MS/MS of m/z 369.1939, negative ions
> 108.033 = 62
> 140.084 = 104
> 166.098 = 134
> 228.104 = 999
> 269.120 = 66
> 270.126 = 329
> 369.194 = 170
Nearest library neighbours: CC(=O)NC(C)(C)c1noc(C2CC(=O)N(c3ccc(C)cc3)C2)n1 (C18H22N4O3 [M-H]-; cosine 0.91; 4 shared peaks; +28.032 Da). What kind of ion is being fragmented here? [M-H]-. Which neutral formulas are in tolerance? C17H27FN4O4 (-1.2 ppm), C20H26N4O3 (+1.9 ppm), C17H30ClF3N2O (+3.5 ppm), C10H24F6N8 (-4.4 ppm), C12H31ClN8OS (-4.9 ppm); 57 CHNOPSFCl formulas within 10 ppm. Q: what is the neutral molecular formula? C20H26N4O3. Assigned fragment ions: 270.126 C15H16N3O2-; 166.098 C8H12N3O-; 140.084 C6H10N3O-. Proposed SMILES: CC(=O)NC(C)(C)c1noc(C2CC(=O)N(c3cccc(C(C)C)c3)C2)n1. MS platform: Bruker timsTOF Pro 2. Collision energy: 20 eV. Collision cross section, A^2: 205.3.
